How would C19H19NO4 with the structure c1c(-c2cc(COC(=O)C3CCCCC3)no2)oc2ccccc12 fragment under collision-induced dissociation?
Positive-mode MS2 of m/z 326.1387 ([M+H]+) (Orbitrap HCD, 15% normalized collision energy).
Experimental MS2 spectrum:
{"ions": [[55.054, 31, "C4H7+"], [83.085, 1000, "C6H11+"], [111.080, 373, "C7H11O+"], [216.065, 622, "C12H10NO3+"]]}
